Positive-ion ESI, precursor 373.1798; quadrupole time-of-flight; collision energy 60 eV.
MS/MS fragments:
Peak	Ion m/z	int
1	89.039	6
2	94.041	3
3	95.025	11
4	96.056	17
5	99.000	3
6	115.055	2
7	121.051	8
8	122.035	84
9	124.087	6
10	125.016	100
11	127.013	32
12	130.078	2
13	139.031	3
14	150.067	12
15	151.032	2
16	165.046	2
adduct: [M+H]+
neutral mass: 372.1717
precursor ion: C20H26ClN4O+
fragments: 150.067 C7H8N3O+; 125.016 C7H6Cl+; 122.035 C5H4N3O+; 96.056 C4H6N3+; 95.025 C4H3N2O+
diagnostic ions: 125.016 = chlorobenzyl
formula: C20H25ClN4O
rdbe: 10
groups: amide, aniline nitrogen, benzene ring, pyrazole, aryl chloride
name: N-[2-(4-chlorophenyl)cycloheptyl]-4H,5H,6H,7H-pyrazolo[1,5-a]pyrimidine-3-carboxamide
smiles: O=C(NC1CCCCCC1c1ccc(Cl)cc1)c1cnn2c1NCCC2
